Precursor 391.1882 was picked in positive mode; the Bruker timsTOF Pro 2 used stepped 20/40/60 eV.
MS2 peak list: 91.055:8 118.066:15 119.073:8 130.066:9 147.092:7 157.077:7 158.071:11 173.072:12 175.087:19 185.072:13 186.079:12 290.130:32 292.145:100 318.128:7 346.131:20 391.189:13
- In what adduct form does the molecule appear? [M+H]+
- Neutral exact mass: 390.1804
- Annotate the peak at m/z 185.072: C11H9N2O+
- Precursor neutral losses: C2H7N (dimethylamine or ethylamine) to 346.131
- Give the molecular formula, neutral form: C21H22N6O2
- Notes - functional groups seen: amide; urea; benzene ring
- Annotation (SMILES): CCNC(=O)N1CCc2ccc(NC(=O)c3cn(-c4cccc(C)c4)nn3)cc21
